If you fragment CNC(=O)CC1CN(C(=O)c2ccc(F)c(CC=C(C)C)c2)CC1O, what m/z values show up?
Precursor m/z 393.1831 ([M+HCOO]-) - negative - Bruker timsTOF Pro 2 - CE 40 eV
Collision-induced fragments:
mz,RA
111.0310,0.10
163.0884,0.10
163.0939,0.33
206.0988,0.12
248.1084,0.46
272.1458,1.00
329.1671,0.24
347.1772,0.08
